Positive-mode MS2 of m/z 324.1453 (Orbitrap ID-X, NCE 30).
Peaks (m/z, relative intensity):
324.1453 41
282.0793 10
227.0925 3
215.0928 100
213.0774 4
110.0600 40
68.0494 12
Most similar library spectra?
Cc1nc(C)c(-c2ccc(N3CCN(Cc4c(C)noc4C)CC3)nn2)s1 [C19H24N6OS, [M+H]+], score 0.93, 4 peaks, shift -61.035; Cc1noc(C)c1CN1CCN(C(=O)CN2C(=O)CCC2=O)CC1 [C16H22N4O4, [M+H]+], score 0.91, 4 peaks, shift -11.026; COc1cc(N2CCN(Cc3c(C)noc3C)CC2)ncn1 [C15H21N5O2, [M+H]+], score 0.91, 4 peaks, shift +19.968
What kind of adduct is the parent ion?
[M+H]+
Molecular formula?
C17H17N5O2
Formula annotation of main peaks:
215.0928 C11H11N4O+, 213.0774 C11H9N4O+, 110.0600 C6H8NO+, 68.0494 C4H6N+
Rings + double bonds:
12
Q: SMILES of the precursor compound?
Cc1noc(C)c1CN1CC(O)=C(c2nc3ccccc3[nH]2)C1=N
